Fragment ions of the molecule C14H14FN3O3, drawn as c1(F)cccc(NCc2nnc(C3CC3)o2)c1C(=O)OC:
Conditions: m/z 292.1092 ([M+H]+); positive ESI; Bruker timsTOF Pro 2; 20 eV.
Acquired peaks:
111.056 (0.031)
150.036 (0.413) C8H5FNO+
182.062 (0.248) C9H9FNO2+
232.089 (1.000) C12H11FN3O+
CCS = 163.5
